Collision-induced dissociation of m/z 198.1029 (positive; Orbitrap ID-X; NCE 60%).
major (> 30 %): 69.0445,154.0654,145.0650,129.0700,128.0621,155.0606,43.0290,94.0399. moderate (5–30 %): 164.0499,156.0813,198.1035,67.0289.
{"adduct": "[M+H]+", "candidate_formulas": "C12H11N3 (+1.7 ppm), C9H12FN3O (-4.1 ppm)", "formula": "C12H11N3", "precursor_ion": "C12H12N3+", "smiles": "Nc1nccc(C=Cc2ccccc2)n1"}
